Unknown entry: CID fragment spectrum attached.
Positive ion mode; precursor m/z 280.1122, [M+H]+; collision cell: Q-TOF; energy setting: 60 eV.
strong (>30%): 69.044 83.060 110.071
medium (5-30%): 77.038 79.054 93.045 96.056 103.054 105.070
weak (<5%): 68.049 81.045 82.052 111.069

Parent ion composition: C13H18N3O2S+
Assign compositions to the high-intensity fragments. 110.071 C5H8N3+, 83.060 C4H7N2+, 69.044 C3H5N2+
Interpret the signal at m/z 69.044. C3H5N2+
Molecular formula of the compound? C13H17N3O2S
Present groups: aniline nitrogen; sulfonamide; benzene ring; pyrazole
Predicted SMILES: Cc1ccc(S(=O)(=O)N(C)c2cnn(C)c2)cc1C
